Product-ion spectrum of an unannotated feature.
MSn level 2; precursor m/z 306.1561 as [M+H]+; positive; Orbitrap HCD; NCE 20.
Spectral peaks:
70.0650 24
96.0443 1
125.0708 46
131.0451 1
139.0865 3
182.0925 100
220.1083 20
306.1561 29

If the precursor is [M+H]+, then M = 306.1561 - 1.0073 = 305.1488 Da.
Formula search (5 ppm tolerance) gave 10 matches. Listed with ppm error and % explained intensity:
C14H19N5O3 +0.1 ppm, 100%
C12H21F2N5S +0.8 ppm, 23%
C9H20ClN9O +2.9 ppm, 99%
C11H20FN5O4 -3.6 ppm, 90%
The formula C14H19N5O3 best accounts for the observed fragments, at +0.1 ppm and RDBE 8.
Working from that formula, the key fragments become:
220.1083 C11H14N3O2+, loss of C3H6N2O
182.0925 C8H12N3O2+, loss of C6H8N2O
125.0708 C6H9N2O+, loss of C8H11N3O2
70.0650 C4H8N+, loss of C10H12N4O3; pyrrolinium (proline/pyrrolidine immonium)
Substructure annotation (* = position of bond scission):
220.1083 *C(=O)N1CCC(Oc2nc(C)cc(C)n2)C1
182.0925 *C1CCN(C(=O)N2CCNC2=O)C1
125.0708 *Oc1nc(C)cc(C)n1
70.0650 *C1CCN(*)C1
Our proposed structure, C1(Oc2nc(C)cc(C)n2)CCN(C(=O)N2CCNC2=O)C1, matches the formula C14H19N5O3.
